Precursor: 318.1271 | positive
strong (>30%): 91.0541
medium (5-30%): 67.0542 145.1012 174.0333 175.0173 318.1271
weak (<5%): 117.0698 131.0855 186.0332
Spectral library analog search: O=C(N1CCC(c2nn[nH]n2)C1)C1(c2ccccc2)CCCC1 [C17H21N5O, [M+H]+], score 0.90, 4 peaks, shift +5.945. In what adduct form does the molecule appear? [M+H]+. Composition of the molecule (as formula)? C16H19N3O2S. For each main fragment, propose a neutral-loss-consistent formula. 174.0333 C5H8N3O2S+; 145.1012 C11H13+; 131.0855 C10H11+; 91.0541 C7H7+; 67.0542 C5H7+. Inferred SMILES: NS(=O)(=O)c1cccnc1NCC1(c2ccccc2)CCC1. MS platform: Orbitrap ID-X. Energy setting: 30% (normalized).
